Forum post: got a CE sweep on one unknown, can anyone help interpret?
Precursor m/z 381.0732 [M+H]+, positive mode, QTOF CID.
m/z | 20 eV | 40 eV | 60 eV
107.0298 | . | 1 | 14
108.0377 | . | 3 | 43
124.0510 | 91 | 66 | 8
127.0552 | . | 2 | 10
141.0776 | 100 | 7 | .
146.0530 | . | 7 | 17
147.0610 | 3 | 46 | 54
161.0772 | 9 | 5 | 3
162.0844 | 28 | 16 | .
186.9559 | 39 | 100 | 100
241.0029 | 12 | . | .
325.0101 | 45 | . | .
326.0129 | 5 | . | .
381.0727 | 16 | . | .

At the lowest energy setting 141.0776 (C5H9N4O+) is the base peak; at the highest, 186.9559 (C7H5BrF+) is.
{"fragments": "325.0101 C12H11BrFN4O+, 241.0029 C11H11BrF+, 186.9559 C7H5BrF+, 162.0844 C11H11F+, 141.0776 C5H9N4O+, 124.0510 C5H6N3O+", "formula": "C16H18BrFN4O", "name": "N-[1-(3-bromo-5-fluorophenyl)-2-cyclopropylethyl]-1,5-dimethyl-1H-1,2,3-triazole-4-carboxamide", "smiles": "Cc1c(C(=O)NC(CC2CC2)c2cc(F)cc(Br)c2)nnn1C"}
